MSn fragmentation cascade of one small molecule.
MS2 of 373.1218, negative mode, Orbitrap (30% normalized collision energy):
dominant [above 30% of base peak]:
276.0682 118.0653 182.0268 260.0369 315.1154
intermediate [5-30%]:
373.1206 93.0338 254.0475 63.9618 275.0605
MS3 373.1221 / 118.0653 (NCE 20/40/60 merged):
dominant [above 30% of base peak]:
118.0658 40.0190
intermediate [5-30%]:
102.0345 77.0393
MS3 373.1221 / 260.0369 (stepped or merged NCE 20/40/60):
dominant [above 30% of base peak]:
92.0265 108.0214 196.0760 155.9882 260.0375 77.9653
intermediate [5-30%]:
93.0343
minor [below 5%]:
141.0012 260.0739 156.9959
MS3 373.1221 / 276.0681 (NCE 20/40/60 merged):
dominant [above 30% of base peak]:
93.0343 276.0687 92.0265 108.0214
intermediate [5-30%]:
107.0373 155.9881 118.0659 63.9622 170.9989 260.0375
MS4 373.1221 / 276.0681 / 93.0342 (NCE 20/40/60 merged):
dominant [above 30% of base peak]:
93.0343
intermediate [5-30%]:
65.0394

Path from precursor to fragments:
C19H21N2O4S-, minus C11H13NO4S gives C8H8N-
ADDUCT: [M-H]-
FORMULA: C19H22N2O4S
SMILES: c1cccc(C(C)NS(=O)(=O)c2ccc(OCC(=O)NC3CC3)cc2)c1
